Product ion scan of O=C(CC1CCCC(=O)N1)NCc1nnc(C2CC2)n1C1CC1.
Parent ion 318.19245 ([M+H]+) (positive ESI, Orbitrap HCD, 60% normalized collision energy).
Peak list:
179.12932=39; 162.10268=100; 150.10263=36; 147.07918=4; 140.08195=21; 138.09143=4; 137.08229=9; 134.07136=14; 110.07133=19; 98.06004=57;
95.04918=5; 94.06515=16; 93.04474=12; 79.05421=4; 70.06510=18; 68.04946=35; 67.05421=8; 65.03858=5; 55.01788=23; 41.03871=4
